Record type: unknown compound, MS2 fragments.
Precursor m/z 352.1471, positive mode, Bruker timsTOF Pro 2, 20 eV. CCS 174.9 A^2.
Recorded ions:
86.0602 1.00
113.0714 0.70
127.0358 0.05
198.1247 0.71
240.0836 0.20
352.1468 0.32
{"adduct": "[M+H]+", "formula": "C17H19F2N3O3", "smiles": "CC(C)c1nnc(C2COCCN2C(=O)Cc2cccc(F)c2F)o1"}
